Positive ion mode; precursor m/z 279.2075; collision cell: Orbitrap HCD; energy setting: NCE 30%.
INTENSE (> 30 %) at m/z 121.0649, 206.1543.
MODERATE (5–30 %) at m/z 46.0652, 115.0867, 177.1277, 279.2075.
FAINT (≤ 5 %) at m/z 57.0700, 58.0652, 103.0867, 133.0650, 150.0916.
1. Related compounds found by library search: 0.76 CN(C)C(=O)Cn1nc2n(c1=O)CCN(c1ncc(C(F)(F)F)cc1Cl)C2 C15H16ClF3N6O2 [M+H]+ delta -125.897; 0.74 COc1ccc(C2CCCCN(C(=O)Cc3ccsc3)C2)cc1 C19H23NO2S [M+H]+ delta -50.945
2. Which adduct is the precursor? [M+H]+
3. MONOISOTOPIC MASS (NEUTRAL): 278.1994
4. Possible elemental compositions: C9H26N8S (+0.4 ppm), C16H26N2O2 (+2.9 ppm), C14H31O3P (-3.1 ppm), C15H31ClO2 (-3.7 ppm); 5 CHNOPSFCl formulas within 5 ppm
5. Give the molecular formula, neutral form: C16H26N2O2
6. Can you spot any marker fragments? 57.0700 = butyl cation
7. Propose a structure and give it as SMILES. CCCCOc1cccc(CCNCC(=O)N(C)C)c1
8. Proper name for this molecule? Evenamide
